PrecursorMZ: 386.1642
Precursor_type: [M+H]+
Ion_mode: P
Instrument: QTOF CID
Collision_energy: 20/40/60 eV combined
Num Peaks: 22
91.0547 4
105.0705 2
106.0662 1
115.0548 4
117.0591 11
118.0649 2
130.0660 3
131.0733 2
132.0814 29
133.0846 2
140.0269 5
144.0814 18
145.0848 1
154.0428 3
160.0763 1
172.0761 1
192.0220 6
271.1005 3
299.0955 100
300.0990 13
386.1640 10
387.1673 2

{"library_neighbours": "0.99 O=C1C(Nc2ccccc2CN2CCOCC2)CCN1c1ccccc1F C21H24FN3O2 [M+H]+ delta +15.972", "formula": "C21H24ClN3O2", "neutral_losses": "C4H9NO (morpholine) to 299.0955", "smiles": "O=C1C(Nc2ccccc2CN2CCOCC2)CCN1c1cccc(Cl)c1"}
